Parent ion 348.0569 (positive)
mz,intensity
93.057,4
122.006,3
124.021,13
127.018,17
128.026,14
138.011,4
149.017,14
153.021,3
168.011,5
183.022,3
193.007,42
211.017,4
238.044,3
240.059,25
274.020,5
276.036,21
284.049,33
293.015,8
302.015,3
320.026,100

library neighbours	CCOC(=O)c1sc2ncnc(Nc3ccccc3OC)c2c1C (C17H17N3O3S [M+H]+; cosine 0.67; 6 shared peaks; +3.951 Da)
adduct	[M+H]+
formula	C16H14ClN3O2S
fragments	320.026 C14H11ClN3O2S+, 284.049 C14H10N3O2S+, 193.007 C8H5N2O2S+
smiles	CCOC(=O)c1sc2ncnc(Nc3ccc(Cl)cc3)c2c1C
instrument	Orbitrap ID-X
collision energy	60% (normalized)
